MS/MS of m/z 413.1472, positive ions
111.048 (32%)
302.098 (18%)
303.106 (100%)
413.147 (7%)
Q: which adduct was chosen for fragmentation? [M+H]+
Which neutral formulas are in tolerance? C13H28F3N2O5PS (-2.3 ppm), C26H18F2N2O (+2.9 ppm), C19H21N6O3P (-3.3 ppm); 93 CHNOPSFCl formulas within 5 ppm
Which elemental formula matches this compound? C26H18F2N2O
Note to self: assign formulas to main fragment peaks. 303.106 C20H14FNO+, 302.098 C20H13FNO+, 111.048 C6H6FN+
Class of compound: Anthracenes
Assigned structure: O=C1c2ccccc2C(Cc2ccnc(F)c2)(Cc2ccnc(F)c2)c2ccccc21
Which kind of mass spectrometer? Orbitrap ID-X
Energy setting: 20% (normalized)
